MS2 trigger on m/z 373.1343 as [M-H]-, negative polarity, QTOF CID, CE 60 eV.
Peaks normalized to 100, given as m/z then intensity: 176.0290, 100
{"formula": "C18H22N4O3S", "smiles": "c1(-c2ccccc2)nsc(NC(=O)NC2(CC(=O)OC)CCCCC2)n1"}
